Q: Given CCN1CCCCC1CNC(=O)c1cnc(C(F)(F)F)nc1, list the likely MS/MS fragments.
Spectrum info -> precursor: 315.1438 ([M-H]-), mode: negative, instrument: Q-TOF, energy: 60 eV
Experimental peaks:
147.017 100 C5H2F3N2-
68.995 15 CF3-
120.004 6
Collision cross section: 183.9
